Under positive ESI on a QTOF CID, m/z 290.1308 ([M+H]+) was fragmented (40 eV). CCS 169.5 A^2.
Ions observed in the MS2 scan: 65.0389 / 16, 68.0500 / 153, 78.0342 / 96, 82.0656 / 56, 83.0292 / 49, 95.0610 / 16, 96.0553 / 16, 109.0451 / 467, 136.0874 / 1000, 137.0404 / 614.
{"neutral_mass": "289.1227", "precursor_ion": "C15H17FN3O2+", "fragments": "137.0404 C8H6FO+; 136.0874 C7H10N3+; 109.0451 C7H6F+", "diagnostic_ions": "109.0451 = fluorobenzyl", "formula": "C15H16FN3O2", "rdbe": "9", "groups": "ester, benzene ring, aryl fluoride", "smiles": "Cc1nnc(COC(=O)c2cc(C)cc(F)c2)n1C1CC1"}
